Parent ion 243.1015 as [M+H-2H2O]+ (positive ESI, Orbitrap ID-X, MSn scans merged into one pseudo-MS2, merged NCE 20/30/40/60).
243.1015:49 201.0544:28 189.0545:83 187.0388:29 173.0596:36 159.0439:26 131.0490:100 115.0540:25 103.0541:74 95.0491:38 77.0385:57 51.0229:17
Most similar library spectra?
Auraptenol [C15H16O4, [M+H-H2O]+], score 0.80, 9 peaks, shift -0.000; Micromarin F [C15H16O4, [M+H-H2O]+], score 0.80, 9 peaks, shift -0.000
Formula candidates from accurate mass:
C15H18O5 (-0.3 ppm), C8H18N6O3S (-2.7 ppm), C8H15F5N4O (-4.5 ppm); 12 CHNOPSFCl formulas within 5 ppm
Which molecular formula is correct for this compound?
C15H18O5
Anyone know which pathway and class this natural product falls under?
Shikimates and Phenylpropanoids / Coumarins / Simple coumarins
Write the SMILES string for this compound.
COc1ccc2ccc(=O)oc2c1CC(O)C(C)(C)O
What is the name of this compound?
Meranzin
Occurrence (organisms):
Murraya paniculata, Phebalium tuberculosum, Murraya gleniei, Phebalium filifolium and 4 more
